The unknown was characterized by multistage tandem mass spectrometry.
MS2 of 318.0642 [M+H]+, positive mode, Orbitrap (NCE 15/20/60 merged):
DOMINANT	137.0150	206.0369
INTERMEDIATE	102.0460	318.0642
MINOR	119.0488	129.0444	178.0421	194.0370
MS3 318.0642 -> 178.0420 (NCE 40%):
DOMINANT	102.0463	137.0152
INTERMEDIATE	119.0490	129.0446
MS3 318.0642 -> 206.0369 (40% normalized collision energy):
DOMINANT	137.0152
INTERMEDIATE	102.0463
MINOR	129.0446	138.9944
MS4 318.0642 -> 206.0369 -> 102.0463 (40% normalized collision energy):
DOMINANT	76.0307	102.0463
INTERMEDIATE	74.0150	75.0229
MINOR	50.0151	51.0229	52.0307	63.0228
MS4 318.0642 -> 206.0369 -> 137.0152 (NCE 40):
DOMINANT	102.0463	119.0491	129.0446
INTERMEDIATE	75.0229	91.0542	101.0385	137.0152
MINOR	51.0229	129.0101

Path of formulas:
C15H13ClN3O3+ -(C5H4N2O3)-> C10H9ClN+
C15H13ClN3O3+ -(C4H4N2O2)-> C11H9ClNO+
Question: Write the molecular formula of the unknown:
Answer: C15H12ClN3O3
Question: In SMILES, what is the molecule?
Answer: Cc1nc(CNC(=O)c2cnco2)oc1-c1ccc(Cl)cc1
